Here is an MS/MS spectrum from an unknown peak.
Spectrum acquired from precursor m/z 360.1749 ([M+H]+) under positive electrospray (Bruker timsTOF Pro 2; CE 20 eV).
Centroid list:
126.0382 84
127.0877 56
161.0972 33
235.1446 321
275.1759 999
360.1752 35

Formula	C19H25N3O2S
Groups	amide, methoxy, secondary amine, benzene ring, pyrrolidine, thiazole
Smiles	N1(C(=O)CNC(C)(C)c2nccs2)CCCC1c1ccc(OC)cc1
